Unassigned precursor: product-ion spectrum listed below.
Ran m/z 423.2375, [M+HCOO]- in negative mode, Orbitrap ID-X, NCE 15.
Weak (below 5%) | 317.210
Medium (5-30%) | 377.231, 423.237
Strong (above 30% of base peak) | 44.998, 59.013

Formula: C22H34O5
Smiles: CC(=O)OC1CC(C)C(O)(CCC2=CC(=O)OC2)C2(C)CCCC(C)(C)C12
Name: vitexilactone
Reported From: Vitex rotundifolia, Vitex agnus-castus, Vitex trifolia and 1 more
